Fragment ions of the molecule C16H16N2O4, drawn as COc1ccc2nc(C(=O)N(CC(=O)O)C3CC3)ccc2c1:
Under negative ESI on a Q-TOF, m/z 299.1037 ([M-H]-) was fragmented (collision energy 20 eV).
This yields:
{157.053   22 C10H7NO- / 170.060   2 C11H8NO- / 172.077   26 / 183.056   100 C11H7N2O- / 197.073   6 C12H9N2O- / 212.095   31 / 227.119   18 C14H15N2O- / 240.089   6 C14H12N2O2- / 255.113   3 C15H15N2O2- / 299.103   13 C16H15N2O4-}
